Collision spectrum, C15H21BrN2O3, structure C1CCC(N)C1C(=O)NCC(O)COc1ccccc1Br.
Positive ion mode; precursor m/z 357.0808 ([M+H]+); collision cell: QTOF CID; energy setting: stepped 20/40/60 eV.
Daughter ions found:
- +++ [> 30 %]: 246.0129 [C9H13BrNO2+] 339.0714 [C15H20BrN2O2+] 357.0819 [C15H22BrN2O3+]
- ++ [5–30 %]: 112.0762 [C6H10NO+] 131.0496 [C9H7O+] 210.9757 [C9H8BrO+]
- + [≤ 5 %]: 67.0552 [C5H7+] 69.0711 [C5H9+] 74.0609 [C3H8NO+] 84.0815 [C5H10N+] 132.0581 [C9H8O+] 154.9499 [C6H4Br+] 156.9643 [C6H6Br+] 184.9607 [C7H6BrO+] 228.0024 [C9H11BrNO+] 294.0475 [C14H17BrNO+] 322.0456 [C15H17BrNO2+]
